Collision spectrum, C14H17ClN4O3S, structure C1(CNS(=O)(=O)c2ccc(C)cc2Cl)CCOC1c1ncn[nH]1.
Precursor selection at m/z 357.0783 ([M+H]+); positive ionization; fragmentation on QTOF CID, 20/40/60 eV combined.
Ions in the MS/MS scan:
strong (>30%): 122.072 125.016 140.083 152.083 188.978 357.079
medium (5-30%): 78.034 83.049 89.039 95.061 124.088 134.072 141.011 153.022
CCS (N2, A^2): 176.8
